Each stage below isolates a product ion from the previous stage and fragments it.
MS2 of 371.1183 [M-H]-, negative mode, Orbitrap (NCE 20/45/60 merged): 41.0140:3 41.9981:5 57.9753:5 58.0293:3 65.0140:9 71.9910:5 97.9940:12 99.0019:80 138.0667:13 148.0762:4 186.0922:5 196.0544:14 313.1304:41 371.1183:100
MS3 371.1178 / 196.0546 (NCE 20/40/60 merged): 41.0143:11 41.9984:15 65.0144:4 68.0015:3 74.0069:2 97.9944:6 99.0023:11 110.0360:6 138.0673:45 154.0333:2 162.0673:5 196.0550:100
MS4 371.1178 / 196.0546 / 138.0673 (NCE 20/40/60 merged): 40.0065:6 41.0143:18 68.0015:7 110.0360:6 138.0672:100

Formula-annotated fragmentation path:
C18H19N4O3S-, minus C10H9NO2 gives C8H10N3OS-, minus C2H2S gives C6H8N3O-
Question: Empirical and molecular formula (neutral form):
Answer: C18H20N4O3S
Question: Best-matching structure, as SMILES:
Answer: CC(=O)NCc1ccc(C(=O)N2CCCC2C(=O)Nc2nccs2)cc1
